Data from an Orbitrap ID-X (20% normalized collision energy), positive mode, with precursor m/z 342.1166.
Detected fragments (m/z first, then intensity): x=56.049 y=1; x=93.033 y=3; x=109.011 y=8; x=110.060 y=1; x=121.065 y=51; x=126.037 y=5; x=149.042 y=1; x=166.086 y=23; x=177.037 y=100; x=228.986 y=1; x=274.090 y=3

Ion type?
[M+H]+
Formula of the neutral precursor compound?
C19H19NO3S
Putative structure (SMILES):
CC(Oc1ccccc1)C(=O)NCC(c1ccsc1)c1ccco1
